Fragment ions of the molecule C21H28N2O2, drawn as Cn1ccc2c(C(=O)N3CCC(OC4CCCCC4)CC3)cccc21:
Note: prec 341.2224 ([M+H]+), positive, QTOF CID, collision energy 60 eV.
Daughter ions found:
[77.040,0.08]
[103.055,0.20]
[128.051,0.07]
[130.066,1.00]
[158.061,0.27]
